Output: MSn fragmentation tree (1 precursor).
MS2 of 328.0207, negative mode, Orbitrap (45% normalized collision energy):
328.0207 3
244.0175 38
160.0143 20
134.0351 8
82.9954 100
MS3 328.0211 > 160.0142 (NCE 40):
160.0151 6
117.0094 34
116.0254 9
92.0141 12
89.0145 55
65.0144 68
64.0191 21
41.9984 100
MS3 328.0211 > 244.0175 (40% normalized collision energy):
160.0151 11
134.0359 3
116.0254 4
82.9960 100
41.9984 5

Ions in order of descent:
C15H10N3O2S2- -(C8H8S2)-> C7H2N3O2-
C15H10N3O2S2- -(C4H4S)-> C11H6N3O2S-
{"adduct": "[M-H]-", "formula": "C15H11N3O2S2", "smiles": "O=C(Nc1cccc(NC(=O)c2cccs2)n1)c1cccs1"}
